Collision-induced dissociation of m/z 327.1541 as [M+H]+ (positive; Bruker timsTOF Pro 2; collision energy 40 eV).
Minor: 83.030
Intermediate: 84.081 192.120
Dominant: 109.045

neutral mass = 326.1464
candidate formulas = C9H23N6O5P (+0.2 ppm), C16H23FN2O2S (+1.2 ppm), C16H26N2OS2 (-5.6 ppm), C11H26N4O3S2 (+6.7 ppm), C12H19FN8S (+9.4 ppm); 44 CHNOPSFCl formulas within 10 ppm
formula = C16H23FN2O2S
diagnostic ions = 109.045 = fluorobenzyl
smiles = O=S(=O)(Cc1ccc(F)cc1)N1CCCC1CN1CCCC1
